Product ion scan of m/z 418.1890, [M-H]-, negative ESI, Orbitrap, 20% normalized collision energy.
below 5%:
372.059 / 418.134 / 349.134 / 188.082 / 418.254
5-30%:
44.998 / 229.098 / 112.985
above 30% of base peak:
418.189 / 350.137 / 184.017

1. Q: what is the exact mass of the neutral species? 419.1957
2. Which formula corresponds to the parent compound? C23H25N5O3
3. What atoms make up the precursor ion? C23H24N5O3-
4. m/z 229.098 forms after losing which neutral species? C10H11N3O
5. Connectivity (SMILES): COc1cc(OC)cc(-c2cccc(NC(=O)C3CCN(c4cnccn4)CC3)n2)c1
